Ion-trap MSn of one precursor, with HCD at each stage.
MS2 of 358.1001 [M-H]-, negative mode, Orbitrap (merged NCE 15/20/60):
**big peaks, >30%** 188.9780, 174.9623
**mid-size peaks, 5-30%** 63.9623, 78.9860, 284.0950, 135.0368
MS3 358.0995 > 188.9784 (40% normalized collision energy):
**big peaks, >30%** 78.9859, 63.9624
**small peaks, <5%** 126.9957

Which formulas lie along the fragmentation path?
C15H21ClN3O3S- -(C8H15N3O)-> C7H6ClO2S-
Chemical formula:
C15H22ClN3O3S
Identify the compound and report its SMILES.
CCN1CCN(C(=O)NCCS(=O)(=O)c2ccc(Cl)cc2)CC1
